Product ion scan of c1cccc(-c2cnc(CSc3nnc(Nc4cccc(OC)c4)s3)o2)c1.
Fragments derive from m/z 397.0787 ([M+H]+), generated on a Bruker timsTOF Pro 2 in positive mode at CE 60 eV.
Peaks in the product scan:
30-100%: 103.0551
5-30%: 77.0396 [C6H5+], 105.0345 [C7H5O+]
0-5%: 158.0607 [C10H8NO+]
CCS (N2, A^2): 201.0
